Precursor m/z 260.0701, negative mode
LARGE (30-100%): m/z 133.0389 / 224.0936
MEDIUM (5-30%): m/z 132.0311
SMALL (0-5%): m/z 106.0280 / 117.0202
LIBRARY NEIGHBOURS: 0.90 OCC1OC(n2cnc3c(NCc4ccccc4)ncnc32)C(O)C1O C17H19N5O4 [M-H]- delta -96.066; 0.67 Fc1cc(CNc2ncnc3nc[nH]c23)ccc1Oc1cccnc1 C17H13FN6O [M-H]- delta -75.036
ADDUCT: [M+Cl]-
NEUTRAL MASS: 225.1014
FORMULA: C12H11N5
FRAGMENTS: 224.0936 C12H10N5-; 133.0389 C5H3N5-; 132.0311 C5H2N5-
NEUTRAL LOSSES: ClH (hydrogen chloride) to 224.0936
NAME: 6-Benzylaminopurine
SMILES: c1ccc(CNc2ncnc3nc[nH]c23)cc1
INSTRUMENT: Orbitrap ID-X
COLLISION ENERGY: merged NCE 15/20/60
